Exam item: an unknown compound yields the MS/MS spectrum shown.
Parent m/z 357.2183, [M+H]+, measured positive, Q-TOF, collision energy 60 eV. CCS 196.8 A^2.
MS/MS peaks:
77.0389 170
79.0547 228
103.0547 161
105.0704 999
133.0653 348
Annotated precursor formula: C21H29N2O3+
Proposed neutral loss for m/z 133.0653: C12H20N2O2
Diagnostic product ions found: 77.0389 = phenyl
Formula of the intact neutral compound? C21H28N2O3
Proposed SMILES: COc1ccc(C(CNC(=O)c2cc(C)cc(C)c2)N(C)C)cc1OC
